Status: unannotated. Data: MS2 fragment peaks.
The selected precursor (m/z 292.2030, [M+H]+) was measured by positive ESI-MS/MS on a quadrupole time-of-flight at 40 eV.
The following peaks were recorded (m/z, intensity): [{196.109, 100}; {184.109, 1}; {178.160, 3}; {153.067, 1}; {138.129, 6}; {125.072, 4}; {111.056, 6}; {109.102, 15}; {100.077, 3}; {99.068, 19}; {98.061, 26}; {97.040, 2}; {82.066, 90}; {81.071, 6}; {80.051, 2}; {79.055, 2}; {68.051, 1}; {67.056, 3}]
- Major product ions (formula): 196.109 C9H14N3O2+, 98.061 C5H8NO+, 82.066 C5H8N+
- What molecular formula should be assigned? C16H25N3O2
- Enter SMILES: Cn1cc(OC2CN(CCC3=CCCCC3)CC2O)cn1
